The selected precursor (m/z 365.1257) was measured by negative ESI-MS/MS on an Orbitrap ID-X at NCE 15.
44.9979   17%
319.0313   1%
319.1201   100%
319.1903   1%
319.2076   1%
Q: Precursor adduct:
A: [M+HCOO]-
Q: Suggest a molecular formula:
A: C18H16N4O2
Q: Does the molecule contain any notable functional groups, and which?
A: amide; benzene ring
Q: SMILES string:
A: NC(=O)c1cccc(CCNC(=O)c2ccc3nccnc3c2)c1
